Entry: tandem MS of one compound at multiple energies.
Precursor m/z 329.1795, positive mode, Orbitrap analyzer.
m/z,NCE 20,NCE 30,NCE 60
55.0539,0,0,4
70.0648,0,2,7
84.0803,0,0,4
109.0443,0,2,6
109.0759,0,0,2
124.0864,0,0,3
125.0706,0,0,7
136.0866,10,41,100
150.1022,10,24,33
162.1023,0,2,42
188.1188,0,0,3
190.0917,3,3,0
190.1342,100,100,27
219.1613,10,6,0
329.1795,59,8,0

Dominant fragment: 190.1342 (C11H16N3+) at low energy, 136.0866 (C7H10N3+) at high energy.
Q: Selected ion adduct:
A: [M+H]+
Q: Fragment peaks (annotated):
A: 190.1342 C11H16N3+, 162.1023 C9H12N3+, 150.1022 C8H12N3+, 136.0866 C7H10N3+
Q: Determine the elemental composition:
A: C18H24N4S
Q: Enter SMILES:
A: Cc1cc(C)nc(N2CCC(N3CCc4sccc4C3)CC2)n1
